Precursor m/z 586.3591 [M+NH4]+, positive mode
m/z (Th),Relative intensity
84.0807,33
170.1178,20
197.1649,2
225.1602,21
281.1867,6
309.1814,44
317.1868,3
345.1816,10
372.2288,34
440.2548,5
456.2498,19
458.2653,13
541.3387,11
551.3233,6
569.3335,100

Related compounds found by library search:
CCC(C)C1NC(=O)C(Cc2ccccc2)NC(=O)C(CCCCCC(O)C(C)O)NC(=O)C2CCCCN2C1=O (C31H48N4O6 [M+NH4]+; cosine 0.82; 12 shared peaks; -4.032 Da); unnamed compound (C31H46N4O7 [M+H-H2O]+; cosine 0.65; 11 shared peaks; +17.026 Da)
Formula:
C31H44N4O6
Give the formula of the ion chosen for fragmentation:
C31H48N5O6+
Assigned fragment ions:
569.3335 C31H45N4O6+; 551.3233 C31H43N4O5+; 541.3387 C30H45N4O5+; 458.2653 C25H36N3O5+; 456.2498 C25H34N3O5+; 440.2548 C25H34N3O4+; 84.0807 C5H10N+
Key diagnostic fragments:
84.0807 = tetrahydropyridinium (piperidine type)
Structural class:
Amino acids, peptides, and analogues
Any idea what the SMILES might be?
CC(C)CC1NC(=O)C(Cc2ccccc2)NC(=O)C(CCCCCC(=O)C2CO2)NC(=O)C2CCCCN2C1=O
Which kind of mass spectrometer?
Orbitrap ID-X
CE:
NCE 20%
